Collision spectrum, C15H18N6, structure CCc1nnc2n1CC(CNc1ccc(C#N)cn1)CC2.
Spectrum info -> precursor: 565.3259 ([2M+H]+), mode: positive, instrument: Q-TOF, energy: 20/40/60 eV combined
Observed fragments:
m/z 132.057(5)  152.119(3)  164.119(10)  283.167(100).
